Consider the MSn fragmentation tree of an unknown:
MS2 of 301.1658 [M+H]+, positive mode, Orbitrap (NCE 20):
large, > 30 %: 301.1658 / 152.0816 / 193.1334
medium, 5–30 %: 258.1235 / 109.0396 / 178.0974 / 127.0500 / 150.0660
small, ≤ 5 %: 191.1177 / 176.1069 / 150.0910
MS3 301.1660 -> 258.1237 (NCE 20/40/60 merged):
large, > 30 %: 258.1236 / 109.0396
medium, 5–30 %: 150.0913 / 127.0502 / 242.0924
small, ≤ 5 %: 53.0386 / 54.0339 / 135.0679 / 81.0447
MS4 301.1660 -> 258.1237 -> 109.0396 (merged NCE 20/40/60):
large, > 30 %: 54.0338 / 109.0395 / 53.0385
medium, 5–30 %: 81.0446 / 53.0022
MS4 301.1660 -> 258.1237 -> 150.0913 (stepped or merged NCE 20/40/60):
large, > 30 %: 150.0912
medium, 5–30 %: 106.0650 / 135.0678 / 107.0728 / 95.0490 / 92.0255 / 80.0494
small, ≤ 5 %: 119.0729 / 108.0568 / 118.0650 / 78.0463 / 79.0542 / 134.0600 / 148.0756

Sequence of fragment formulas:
C16H21N4O2+ -(C2H5N)-> C14H16N3O2+ -(C9H11NO)-> C5H5N2O+
C16H21N4O2+ -(C2H5N)-> C14H16N3O2+ -(C5H4N2O)-> C9H12NO+
{"formula": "C16H20N4O2", "smiles": "COc1cccc(N2CCN(C(=O)c3[nH]ncc3C)CC2)c1"}
